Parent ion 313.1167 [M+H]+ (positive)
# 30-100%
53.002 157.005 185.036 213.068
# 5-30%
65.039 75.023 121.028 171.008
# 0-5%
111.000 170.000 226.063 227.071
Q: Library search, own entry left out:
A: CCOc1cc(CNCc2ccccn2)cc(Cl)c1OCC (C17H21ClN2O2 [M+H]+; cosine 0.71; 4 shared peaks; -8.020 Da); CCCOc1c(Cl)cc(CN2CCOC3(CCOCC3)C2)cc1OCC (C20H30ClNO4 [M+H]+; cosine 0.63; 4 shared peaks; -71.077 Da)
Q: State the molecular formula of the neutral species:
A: C12H17ClN6O2
Q: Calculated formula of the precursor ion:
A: C12H18ClN6O2+
Q: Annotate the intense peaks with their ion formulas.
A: 226.063 C11H13ClNO2+; 213.068 C11H14ClO2+; 185.036 C9H10ClO2+
Q: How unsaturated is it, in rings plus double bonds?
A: 7
Q: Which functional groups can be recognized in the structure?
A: benzene ring; aryl chloride
Q: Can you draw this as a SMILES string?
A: CCOc1cc(CNn2nnnc2N)cc(Cl)c1OCC
Q: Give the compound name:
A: N~1~-(3-chloro-4,5-diethoxybenzyl)-1H-tetrazole-1,5-diamine
Q: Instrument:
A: Orbitrap ID-X, MSn scans merged into one pseudo-MS2
Q: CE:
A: merged NCE 15/20/40/60
